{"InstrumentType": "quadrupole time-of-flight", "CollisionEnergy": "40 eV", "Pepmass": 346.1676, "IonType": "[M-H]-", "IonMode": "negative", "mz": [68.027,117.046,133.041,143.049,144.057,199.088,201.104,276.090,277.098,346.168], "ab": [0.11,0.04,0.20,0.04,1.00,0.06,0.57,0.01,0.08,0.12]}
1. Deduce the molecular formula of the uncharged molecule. C20H21N5O
2. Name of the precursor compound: N-[3-(cyclopentylamino)phenyl]-4-(1H-1,2,4-triazol-1-yl)benzamide
3. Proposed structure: O=C(Nc1cccc(NC2CCCC2)c1)c1ccc(-n2cncn2)cc1
